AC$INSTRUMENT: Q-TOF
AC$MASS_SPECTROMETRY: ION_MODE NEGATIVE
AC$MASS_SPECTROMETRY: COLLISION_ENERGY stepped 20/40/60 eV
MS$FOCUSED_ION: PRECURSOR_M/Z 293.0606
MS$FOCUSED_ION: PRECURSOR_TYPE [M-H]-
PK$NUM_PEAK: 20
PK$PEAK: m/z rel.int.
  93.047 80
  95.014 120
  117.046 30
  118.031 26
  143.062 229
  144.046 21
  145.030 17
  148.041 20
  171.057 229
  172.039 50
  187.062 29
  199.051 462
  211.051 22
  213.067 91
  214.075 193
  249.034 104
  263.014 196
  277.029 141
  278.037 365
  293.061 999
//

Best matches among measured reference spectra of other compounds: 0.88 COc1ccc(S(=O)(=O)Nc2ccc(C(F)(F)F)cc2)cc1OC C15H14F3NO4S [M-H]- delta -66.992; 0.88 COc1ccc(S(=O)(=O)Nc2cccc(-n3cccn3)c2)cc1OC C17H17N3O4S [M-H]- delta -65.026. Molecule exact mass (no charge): 294.0674. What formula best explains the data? C13H14N2O4S. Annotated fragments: 278.037 C12H10N2O4S-; 277.029 C12H9N2O4S-; 263.014 C11H7N2O4S-; 249.034 C11H9N2O3S-; 93.047 C5H5N2-. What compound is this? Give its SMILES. COc1ccc(S(=O)(=O)Nc2cccnc2)cc1OC.
